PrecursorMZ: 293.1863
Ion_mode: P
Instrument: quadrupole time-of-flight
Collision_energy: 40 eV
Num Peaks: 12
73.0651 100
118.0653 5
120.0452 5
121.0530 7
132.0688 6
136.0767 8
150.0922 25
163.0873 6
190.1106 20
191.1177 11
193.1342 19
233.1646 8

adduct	[M+H]+
neutral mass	292.1787
precursor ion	C16H25N2O3+
formula	C16H24N2O3
rdbe	6
groups	amide; methoxy; aniline nitrogen; benzene ring; piperazine
name	2-methoxy-1-[4-(2-methoxyphenyl)piperazin-1-yl]-2-methylpropan-1-one
smiles	COc1ccccc1N1CCN(C(=O)C(C)(C)OC)CC1
